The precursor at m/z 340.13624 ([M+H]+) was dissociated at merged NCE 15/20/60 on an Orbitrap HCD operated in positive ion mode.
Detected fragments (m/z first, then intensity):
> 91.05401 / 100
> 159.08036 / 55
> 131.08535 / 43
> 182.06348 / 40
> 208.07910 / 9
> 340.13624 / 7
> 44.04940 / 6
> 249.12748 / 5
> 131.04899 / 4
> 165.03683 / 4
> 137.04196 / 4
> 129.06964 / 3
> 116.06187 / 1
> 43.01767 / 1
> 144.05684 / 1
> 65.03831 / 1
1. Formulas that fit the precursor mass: C20H21NO2S (-1.0 ppm), C12H23ClFN5OS (-1.8 ppm), C14H24Cl2FN3O (+2.7 ppm); 24 CHNOPSFCl formulas within 5 ppm
2. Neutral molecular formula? C20H21NO2S
3. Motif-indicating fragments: 91.05401 = benzyl/tropylium
4. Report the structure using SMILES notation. C(SCc1ccccc1)C(=O)NC(C)Cc1cc2ccccc2o1
